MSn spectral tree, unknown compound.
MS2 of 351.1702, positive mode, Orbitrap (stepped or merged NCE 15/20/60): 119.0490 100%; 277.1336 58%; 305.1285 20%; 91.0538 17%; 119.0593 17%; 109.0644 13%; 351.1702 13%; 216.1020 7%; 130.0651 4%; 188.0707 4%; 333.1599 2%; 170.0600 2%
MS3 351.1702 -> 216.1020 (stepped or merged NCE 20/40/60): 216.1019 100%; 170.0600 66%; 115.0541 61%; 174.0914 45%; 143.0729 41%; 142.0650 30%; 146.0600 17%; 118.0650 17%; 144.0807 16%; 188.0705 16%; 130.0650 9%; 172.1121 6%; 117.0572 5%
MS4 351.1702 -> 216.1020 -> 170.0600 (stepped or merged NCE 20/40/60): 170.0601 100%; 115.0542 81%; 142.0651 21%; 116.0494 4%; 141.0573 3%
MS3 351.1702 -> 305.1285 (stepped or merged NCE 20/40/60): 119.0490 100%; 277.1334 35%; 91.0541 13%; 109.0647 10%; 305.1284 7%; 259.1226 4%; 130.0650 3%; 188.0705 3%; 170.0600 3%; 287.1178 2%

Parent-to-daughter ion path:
C21H23N2O3+ -(C8H9NO)-> C13H14NO2+ -(C2H6O)-> C11H8NO+
C21H23N2O3+ -(C2H6O)-> C19H17N2O2+
Q: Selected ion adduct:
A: [M+H]+
Q: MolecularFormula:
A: C21H22N2O3
Q: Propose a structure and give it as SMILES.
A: CCOC(=O)C(Cc1c[nH]c2ccccc12)NC(=O)c1ccc(C)cc1
